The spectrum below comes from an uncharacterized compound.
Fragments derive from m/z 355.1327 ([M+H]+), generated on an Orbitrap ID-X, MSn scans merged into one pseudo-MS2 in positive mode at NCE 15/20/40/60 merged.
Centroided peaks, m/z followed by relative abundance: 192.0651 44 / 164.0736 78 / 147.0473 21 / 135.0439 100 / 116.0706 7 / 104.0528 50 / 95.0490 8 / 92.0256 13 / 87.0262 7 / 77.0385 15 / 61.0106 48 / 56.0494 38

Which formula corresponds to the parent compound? C16H22N2O5S
Putative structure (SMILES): COC(=O)C(CCSC)NC(=O)CNC(=O)c1ccc(OC)cc1
Name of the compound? methyl N-((4-methoxyphenyl)carbonyl)glycylmethioninate
